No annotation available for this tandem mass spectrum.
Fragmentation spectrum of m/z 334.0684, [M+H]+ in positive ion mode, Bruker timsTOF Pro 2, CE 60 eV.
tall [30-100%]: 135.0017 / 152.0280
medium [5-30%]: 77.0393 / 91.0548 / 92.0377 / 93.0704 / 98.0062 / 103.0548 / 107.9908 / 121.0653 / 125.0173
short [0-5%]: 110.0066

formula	C15H15N3O2S2
smiles	CC(Nc1ncnc2ccsc12)c1ccc(S(C)(=O)=O)cc1
